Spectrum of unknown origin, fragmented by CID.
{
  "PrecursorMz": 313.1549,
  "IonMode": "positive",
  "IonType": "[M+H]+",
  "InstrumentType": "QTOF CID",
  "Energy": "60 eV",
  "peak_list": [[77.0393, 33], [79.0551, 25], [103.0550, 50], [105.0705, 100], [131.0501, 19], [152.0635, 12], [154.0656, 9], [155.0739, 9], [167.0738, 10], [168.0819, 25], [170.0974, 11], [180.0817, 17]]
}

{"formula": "C18H20N2O3", "groups": "carboxylic acid; amide; benzene ring; pyrrolidine", "smiles": "O=C(O)C1CCN(C(=O)c2cccn2CCc2ccccc2)C1"}
